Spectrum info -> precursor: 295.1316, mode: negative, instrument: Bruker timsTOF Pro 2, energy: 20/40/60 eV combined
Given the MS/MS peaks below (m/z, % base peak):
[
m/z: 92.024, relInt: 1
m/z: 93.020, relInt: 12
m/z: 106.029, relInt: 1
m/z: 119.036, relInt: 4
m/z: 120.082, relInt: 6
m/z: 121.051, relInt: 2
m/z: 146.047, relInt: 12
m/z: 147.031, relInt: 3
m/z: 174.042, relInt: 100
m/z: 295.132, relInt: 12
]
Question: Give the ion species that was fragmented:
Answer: [M-H]-
Question: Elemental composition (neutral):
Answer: C15H16N6O
Question: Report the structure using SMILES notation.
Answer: CCc1ccccc1NC(=O)CNc1nccn2cnnc12
